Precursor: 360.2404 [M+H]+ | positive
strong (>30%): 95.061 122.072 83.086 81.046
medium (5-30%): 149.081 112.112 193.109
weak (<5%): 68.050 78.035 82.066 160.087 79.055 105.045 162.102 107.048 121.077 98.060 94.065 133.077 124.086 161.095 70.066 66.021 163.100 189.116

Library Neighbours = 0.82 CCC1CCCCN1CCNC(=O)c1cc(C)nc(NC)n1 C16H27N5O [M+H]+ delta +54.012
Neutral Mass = 359.2321
Candidate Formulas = C19H29N5O2 (+2.8 ppm), C14H29F4N5O (+6.4 ppm), C14H27F2N9 (-7.3 ppm); 18 CHNOPSFCl formulas within 10 ppm
Formula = C19H29N5O2
Rdbe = 8
Groups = amide; tertiary amine; morpholine; pyrimidine
Smiles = CNc1nc(C)cc(C(=O)N2CCOC3(CN(CC4CCCC4)C3)C2)n1
Name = 4-[2-(cyclopentylmethyl)-5-oxa-2,8-diazaspiro[3.5]nonane-8-carbonyl]-N,6-dimethylpyrimidin-2-amine
Instrument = Bruker timsTOF Pro 2
Collision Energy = 60 eV
Ccs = 197.8
